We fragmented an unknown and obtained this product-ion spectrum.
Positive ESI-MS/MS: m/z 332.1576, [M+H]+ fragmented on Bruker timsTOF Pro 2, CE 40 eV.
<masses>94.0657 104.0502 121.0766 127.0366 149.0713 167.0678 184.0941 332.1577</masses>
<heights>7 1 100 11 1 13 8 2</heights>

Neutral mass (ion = [M+H]+): 332.1576 - 1.0073 = 331.1503 Da.
Elemental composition C18H19F2N3O (+2.1 ppm, RDBE 10), picked from 40 formulas within 10 ppm.
MS2 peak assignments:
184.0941 C10H12F2N+, loss of C8H8N2O
167.0678 C10H9F2+, loss of C8H11N3O
127.0366 C7H5F2+, loss of C11H15N3O
94.0657 C6H8N+, loss of C12H12F2N2O
Here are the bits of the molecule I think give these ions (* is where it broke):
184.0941 *N1CC(Cc2ccc(F)cc2F)C1
167.0678 *CC(C*)Cc1ccc(F)cc1F
127.0366 *Cc1ccc(F)cc1F
Formula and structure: C18H19F2N3O; O=C(C1CCCc2[nH]ncc21)N1CC(Cc2ccc(F)cc2F)C1
